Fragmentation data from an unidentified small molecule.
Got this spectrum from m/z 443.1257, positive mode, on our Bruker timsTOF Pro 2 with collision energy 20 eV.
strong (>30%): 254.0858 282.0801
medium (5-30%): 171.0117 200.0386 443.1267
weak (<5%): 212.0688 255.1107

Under [M+H]+, neutral M equals 443.1257 - 1.0073 = 442.1184 Da.
Elemental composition C20H21F3N2O4S (+2.3 ppm, RDBE 10), picked from 310 formulas within 10 ppm.
Key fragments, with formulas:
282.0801 C13H16NO4S+, loss of C7H6F3N
255.1107 C13H14F3N2+, loss of C7H8O4S
Formula C20H21F3N2O4S - structure COc1ccc(S(=O)(=O)N2CCC(C(=O)Nc3ccc(C(F)(F)F)cc3)CC2)cc1.
